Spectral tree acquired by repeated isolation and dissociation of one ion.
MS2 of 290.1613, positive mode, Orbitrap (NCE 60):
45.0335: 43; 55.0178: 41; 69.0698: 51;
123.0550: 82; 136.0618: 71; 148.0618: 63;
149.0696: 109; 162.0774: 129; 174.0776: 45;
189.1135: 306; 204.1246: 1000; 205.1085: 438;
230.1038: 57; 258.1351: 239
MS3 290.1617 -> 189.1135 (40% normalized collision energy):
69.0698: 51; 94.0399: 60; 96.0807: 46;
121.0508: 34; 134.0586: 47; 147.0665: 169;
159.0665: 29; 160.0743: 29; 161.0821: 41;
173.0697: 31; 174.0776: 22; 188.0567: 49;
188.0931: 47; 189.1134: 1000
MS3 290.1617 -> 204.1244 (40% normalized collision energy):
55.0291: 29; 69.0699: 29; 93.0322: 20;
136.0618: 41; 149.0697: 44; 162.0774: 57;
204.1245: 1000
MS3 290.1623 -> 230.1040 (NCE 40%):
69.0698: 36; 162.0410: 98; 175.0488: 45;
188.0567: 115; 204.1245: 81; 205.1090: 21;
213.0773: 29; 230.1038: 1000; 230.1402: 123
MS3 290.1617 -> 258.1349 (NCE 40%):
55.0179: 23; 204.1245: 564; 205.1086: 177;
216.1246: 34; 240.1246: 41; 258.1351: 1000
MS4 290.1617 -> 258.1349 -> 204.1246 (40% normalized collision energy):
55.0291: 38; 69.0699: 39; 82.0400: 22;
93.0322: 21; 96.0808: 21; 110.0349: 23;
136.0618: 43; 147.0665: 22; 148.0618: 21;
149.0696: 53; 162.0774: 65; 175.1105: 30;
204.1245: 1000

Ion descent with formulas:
C14H20N5O2+ -(C4H7NO2)-> C10H13N4+
C14H20N5O2+ -(C4H6O2)-> C10H14N5+
C14H20N5O2+ -(C3H8O)-> C11H12N5O+
C14H20N5O2+ -(CH4O)-> C13H16N5O+ -(C3H2O)-> C10H14N5+
Anyone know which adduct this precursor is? [M+H]+. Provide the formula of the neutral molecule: C14H19N5O2. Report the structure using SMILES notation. COCCc1nc(-c2cnc(C3CCCC3)nc2N)no1.
